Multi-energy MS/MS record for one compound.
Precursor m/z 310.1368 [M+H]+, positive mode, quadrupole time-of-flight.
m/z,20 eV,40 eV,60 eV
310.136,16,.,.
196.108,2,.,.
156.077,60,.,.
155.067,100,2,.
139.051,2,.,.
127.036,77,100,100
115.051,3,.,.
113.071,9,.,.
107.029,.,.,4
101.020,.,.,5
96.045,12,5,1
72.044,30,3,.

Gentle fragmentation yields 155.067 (C9H9F2+) as the main ion, while stronger fragmentation makes 127.036 (C7H5F2+) the main ion.
FORMULA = C15H17F2N3O2
SMILES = CCC(NC(=O)NCc1cc(C)no1)c1ccc(F)cc1F
NAME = 1-[1-(2,4-difluorophenyl)propyl]-3-[(3-methyl-1,2-oxazol-5-yl)methyl]urea
